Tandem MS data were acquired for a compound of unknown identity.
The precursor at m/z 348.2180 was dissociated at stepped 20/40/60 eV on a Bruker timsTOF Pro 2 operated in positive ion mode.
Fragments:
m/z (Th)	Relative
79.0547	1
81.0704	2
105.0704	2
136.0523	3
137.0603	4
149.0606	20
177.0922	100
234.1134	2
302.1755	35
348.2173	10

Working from [M+H]+: M = 348.2180 - 1.0073 = 347.2107 Da.
Entry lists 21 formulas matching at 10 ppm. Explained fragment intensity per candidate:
C13H29N7O2S +1.1 ppm, 88%
C20H29NO4 +3.1 ppm, 100%
C11H28F3N7S +8.1 ppm, 96%
Consensus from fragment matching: C20H29NO4 (+3.1 ppm error, RDBE 7).
So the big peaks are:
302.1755 C18H24NO3+, loss of ethanol (C2H6O)
177.0922 C11H13O2+, loss of C9H17NO2
149.0606 C9H9O2+, loss of C11H21NO2
137.0603 C8H9O2+, loss of C12H21NO2
Everything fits 2-(2,3-dihydro-1,4-benzodioxin-6-yl)-N-[2-(3-ethoxycyclobutyl)ethyl]-2-methylpropanamide, C20H29NO4, SMILES CCOC1CC(CCNC(=O)C(C)(C)c2ccc3c(c2)OCCO3)C1.
